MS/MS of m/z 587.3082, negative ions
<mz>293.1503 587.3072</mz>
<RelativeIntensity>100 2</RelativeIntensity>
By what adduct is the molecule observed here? [2M-H]-
Identify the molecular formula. C15H22N2O4
Major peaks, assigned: 293.1503 C15H21N2O4-
Instrument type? Bruker timsTOF Pro 2
CE: 20 eV
Collision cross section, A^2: 238.4
